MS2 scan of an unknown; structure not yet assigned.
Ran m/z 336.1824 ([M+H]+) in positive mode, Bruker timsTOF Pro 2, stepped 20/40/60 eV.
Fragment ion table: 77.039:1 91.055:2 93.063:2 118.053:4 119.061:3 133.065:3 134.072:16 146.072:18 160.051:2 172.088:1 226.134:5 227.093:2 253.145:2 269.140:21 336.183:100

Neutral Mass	335.1746
Precursor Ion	C19H22N5O+
Fragments	269.140 C15H17N4O+; 226.134 C14H16N3+; 146.072 C8H8N3+; 134.072 C7H8N3+; 118.053 C7H6N2+
Formula	C19H21N5O
Rdbe	12
Groups	aniline nitrogen, nitrile, pyridine, pyrrolidine
Smiles	Cc1cc(N2CC3CCCC3(c3nnc(C4CC4)o3)C2)c(C#N)cn1
